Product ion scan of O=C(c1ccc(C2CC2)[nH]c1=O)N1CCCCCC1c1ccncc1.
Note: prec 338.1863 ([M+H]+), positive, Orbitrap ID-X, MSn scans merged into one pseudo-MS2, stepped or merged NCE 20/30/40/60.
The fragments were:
peak_mz = np.array([338.186, 177.139, 176.131, 160.112, 133.076, 106.065, 98.096, 93.057, 80.049, 79.054, 79.042])
y = np.array([0.446, 0.548, 1.000, 0.196, 0.189, 0.183, 0.227, 0.176, 0.329, 0.284, 0.201])
